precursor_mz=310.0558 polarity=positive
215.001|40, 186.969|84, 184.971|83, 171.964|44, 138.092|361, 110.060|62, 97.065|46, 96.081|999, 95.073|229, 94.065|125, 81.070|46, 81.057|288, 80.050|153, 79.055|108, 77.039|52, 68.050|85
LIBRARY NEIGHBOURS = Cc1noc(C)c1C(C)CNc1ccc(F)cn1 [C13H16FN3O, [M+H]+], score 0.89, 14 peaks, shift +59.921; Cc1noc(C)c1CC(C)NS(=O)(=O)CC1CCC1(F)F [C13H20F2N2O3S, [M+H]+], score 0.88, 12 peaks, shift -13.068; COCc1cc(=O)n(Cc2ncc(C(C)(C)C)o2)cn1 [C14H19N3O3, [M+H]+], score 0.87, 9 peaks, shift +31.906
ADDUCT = [M+H]+
FORMULA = C13H16BrN3O
RDBE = 7
SMILES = Cc1noc(C)c1C(C)CNc1ccc(Br)cn1
INSTRUMENT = Bruker timsTOF Pro 2
COLLISION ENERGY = 40 eV
CCS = 159.4
